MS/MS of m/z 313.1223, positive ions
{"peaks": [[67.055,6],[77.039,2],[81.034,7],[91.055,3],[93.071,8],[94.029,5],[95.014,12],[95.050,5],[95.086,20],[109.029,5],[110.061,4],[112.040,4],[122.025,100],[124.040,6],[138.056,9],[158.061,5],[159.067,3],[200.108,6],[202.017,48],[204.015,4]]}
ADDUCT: [M+H]+
FORMULA: C14H20N2O4S
FRAGMENTS: 202.017 C7H8NO4S+; 122.025 C6H4NO2+; 95.086 C7H11+
RDBE: 6
SMILES: CS(=O)(=O)NCc1ccc(C(=O)NCC2CC=CCC2)o1
INSTRUMENT: Bruker timsTOF Pro 2
COLLISION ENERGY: 40 eV
CCS: 171.2
